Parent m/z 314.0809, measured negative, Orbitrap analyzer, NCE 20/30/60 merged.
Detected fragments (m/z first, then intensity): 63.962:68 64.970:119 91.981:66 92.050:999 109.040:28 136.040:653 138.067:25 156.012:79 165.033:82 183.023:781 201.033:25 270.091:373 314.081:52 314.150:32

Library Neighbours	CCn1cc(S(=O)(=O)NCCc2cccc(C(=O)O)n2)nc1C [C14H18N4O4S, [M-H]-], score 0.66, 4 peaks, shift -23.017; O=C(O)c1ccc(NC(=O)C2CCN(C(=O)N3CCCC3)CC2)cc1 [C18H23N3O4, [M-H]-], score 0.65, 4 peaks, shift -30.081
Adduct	[M-H]-
Neutral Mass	315.0889
Candidate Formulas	C15H13F4NO2 (-0.2 ppm), C13H10FN7O2 (+0.6 ppm), C12H17N3O5S (-2.3 ppm), C10H14ClF4N5 (+2.5 ppm), C8H10F5N7O (+4.7 ppm); 29 CHNOPSFCl formulas within 5 ppm
Formula	C12H17N3O5S
Fragments	183.023 C7H7N2O2S-, 136.040 C7H6NO2-, 92.050 C6H6N-
Groups	carboxylic acid, sulfonamide, pyridine, morpholine
Smiles	O=C(O)c1cccc(CCNS(=O)(=O)N2CCOCC2)n1
